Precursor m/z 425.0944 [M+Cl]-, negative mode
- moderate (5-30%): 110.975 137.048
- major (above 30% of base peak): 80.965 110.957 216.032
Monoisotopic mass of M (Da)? 390.1249. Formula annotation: C19H22N2O5S. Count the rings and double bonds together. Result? 10. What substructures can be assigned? lactam; methoxy; sulfonamide; benzene ring. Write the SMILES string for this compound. c1cccc(N2CC(CNS(=O)(=O)c3cc(OC)ccc3OC)CC2=O)c1. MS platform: Orbitrap ID-X. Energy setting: 60% (normalized).
